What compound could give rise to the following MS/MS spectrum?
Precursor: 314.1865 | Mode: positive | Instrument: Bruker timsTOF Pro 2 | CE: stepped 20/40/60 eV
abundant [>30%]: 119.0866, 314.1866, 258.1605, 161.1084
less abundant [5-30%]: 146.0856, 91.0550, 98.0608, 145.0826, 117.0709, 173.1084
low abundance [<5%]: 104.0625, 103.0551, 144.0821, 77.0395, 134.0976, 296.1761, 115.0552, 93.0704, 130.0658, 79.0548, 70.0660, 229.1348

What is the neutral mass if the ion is [M+H]+? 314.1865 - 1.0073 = 313.1792 Da.
Accurate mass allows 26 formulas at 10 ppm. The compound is C18H23N3O2 (+0.6 ppm, 9 rings plus double bonds).
Explaining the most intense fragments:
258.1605 C15H20N3O+, loss of C3H4O
161.1084 C10H13N2+, loss of C8H11NO2
146.0856 C9H10N2+, loss of C9H14NO2
119.0866 C9H11+, loss of C9H13N3O2
91.0550 C7H7+, loss of C11H17N3O2; benzyl/tropylium
It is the C18H23N3O2 compound drawn as CCC(=O)N1CCC(c2nc(Cc3cc(C)ccc3C)no2)C1.
